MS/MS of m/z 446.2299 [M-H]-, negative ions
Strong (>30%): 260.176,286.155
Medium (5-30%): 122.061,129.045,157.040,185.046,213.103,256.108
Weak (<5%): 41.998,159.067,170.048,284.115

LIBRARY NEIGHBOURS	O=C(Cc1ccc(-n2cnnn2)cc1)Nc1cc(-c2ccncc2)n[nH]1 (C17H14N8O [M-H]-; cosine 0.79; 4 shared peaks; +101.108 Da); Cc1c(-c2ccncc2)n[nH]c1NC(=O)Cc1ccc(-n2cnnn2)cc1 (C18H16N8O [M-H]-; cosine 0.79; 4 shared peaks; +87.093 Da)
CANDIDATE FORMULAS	C25H38NO2PS (+2.4 ppm), C18H34ClN7O4 (+2.5 ppm), C24H29N7O2 (-2.5 ppm); 55 CHNOPSFCl formulas within 5 ppm
FORMULA	C24H29N7O2
FRAGMENTS	286.155 C16H20N3O2-, 284.115 C14H14N5O2-, 260.176 C15H22N3O-, 256.108 C14H14N3O2-, 213.103 C13H13N2O-, 185.046 C9H5N4O-, 129.045 C8H5N2-, 122.061 C7H8NO-
SMILES	CCCC(NC(=O)Cc1ccc(-n2cnnn2)cc1)C(=O)Nc1cccc(N2CCCC2)c1
INSTRUMENT	Orbitrap ID-X
COLLISION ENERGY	NCE 30
